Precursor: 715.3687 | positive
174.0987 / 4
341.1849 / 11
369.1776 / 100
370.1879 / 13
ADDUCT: [2M+Na]+
NEUTRAL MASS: 346.1893
FORMULA: C19H26N2O4
INSTRUMENT: Bruker timsTOF Pro 2
COLLISION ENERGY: 60 eV
CCS: 258.4
